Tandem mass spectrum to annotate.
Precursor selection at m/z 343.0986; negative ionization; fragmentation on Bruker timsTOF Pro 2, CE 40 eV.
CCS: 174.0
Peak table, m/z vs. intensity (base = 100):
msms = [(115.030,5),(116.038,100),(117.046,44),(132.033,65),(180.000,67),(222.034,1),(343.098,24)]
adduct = [M-H]-
formula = C15H16N6O2S
smiles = O=S(=O)(c1c[nH]c2ncccc12)N1CCn2c(nnc2C2CC2)C1
